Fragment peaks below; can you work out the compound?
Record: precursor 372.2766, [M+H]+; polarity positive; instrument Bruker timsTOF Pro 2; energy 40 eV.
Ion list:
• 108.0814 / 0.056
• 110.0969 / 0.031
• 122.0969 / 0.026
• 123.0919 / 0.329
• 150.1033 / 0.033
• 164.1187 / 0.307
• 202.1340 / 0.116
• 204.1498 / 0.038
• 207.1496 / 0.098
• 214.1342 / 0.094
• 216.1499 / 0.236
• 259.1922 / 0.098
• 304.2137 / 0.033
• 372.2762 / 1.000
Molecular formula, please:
C21H33N5O
Molecular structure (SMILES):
CCc1nc(C)cc(N2CC3CN(CC(=O)NC4CCCC4)CC3(C)C2)n1
